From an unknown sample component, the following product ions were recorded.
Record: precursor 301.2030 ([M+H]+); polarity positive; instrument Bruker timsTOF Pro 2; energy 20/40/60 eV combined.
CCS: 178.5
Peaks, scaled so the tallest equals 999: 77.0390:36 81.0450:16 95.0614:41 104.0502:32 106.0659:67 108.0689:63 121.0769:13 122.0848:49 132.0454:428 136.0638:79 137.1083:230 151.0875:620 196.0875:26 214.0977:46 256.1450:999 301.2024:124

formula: C17H24N4O
smiles: CCNCc1ccccc1NC(=O)c1cc(C(C)C)n(C)n1
